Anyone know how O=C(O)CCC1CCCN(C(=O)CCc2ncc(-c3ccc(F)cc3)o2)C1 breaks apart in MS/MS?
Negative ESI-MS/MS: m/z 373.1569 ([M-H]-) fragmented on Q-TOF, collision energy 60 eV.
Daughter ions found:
# Peak m/z | rel. int. | Annotation
65.998 | 13 | C3NO-
94.030 | 8 | C5H4NO-
95.031 | 43 | C6H4F-
120.025 | 100 | 
134.040 | 14 | C8H5FN-
144.026 | 11 | C9H3FN-
156.103 | 97 | C8H14NO2-
162.036 | 62 | C9H5FNO-
168.045 | 39 | C11H6NO-
171.048 | 12 | 
172.057 | 28 | C11H7FN-
188.052 | 27 | C11H7FNO-
Collision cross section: 187.4
